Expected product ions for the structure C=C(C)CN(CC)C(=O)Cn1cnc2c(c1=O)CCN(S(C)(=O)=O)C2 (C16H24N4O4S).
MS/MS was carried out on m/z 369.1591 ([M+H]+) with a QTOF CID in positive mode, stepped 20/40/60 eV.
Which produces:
> 30 %: m/z 270.055 [C10H12N3O4S+],162.067 [C8H8N3O+],190.062 [C9H8N3O2+]
5–30 %: m/z 369.161 [C16H25N4O4S+],100.112 [C6H14N+],107.061 [C6H7N2+],242.060 [C9H12N3O3S+],134.072 [C7H8N3+]
CCS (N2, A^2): 190.2
